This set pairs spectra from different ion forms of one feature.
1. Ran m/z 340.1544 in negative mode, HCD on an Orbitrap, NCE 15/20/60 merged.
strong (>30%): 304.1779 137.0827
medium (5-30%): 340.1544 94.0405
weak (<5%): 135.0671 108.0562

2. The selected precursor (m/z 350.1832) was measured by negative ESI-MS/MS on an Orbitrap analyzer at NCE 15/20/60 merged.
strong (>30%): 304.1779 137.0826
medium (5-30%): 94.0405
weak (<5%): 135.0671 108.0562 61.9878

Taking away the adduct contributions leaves 305.1850 from 340.1544 as [M+Cl]-; 305.1850 from 350.1832 as [M+HCOO]-.
1. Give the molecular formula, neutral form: C15H23N5O2
2. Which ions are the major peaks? from the [M+Cl]- precursor, 304.1779 C15H22N5O2-, 137.0827 C6H9N4-, 94.0405 C4H4N3-
3. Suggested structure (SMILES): CC(=O)NC1(C(=O)N2CCC(c3ncn[nH]3)C2)CCCCC1
